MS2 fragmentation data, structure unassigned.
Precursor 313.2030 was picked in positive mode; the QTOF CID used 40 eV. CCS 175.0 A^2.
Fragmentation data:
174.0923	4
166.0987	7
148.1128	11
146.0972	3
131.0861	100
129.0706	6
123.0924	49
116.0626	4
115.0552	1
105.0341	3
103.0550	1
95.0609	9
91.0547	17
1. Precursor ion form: [M+H]+
2. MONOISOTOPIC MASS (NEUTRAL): 312.1950
3. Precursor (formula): C18H25N4O+
4. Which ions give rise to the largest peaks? 148.1128 C10H14N+, 131.0861 C10H11+, 123.0924 C7H11N2+, 95.0609 C5H7N2+, 91.0547 C7H7+
5. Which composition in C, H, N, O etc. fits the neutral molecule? C18H24N4O
6. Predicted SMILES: Cc1cc(CC(C)NC(=O)N2CCCC2c2ccccc2)n[nH]1
